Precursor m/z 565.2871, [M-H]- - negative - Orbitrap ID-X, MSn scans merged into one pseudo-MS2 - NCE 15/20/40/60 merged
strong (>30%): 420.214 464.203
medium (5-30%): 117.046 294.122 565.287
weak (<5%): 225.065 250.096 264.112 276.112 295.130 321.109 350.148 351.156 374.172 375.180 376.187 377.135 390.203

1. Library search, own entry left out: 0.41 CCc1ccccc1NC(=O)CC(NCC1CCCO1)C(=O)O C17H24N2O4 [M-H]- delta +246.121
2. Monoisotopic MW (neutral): 566.2965
3. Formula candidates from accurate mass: C29H45ClFN4O2P (-1.6 ppm), C28H38N8O5 (-3.8 ppm), C33H49Cl2FS (+4.9 ppm); 168 CHNOPSFCl formulas within 5 ppm
4. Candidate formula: C28H38N8O5
5. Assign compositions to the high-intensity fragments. 464.203 C23H26N7O4-; 420.214 C22H26N7O2-; 321.109 C16H13N6O2-; 117.046 C7H5N2-
6. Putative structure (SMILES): O=C(Nc1ccc(-c2nc(N3CCOCC3)c3cnn(CCCCCCC(=O)NO)c3n2)cc1)N1CCOC(C)C1
7. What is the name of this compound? HDACs/mTOR Inhibitor 1
